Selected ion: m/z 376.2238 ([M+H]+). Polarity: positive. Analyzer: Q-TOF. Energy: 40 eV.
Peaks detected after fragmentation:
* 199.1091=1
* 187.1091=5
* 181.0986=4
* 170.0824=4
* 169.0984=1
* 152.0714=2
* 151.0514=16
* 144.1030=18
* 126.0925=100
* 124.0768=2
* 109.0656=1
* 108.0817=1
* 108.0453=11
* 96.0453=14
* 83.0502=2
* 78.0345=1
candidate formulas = C17H30FN3O5 (-1.1 ppm), C20H29N3O4 (+1.9 ppm), C18H34NO5P (-2.5 ppm), C17H31ClFN5O (-9.6 ppm); 40 CHNOPSFCl formulas within 10 ppm
formula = C20H29N3O4
name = 2-[1-({[6-(cyclohexyloxy)pyridin-3-yl]methyl}carbamoyl)piperidin-3-yl]acetic acid
smiles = O=C(O)CC1CCCN(C(=O)NCc2ccc(OC3CCCCC3)nc2)C1
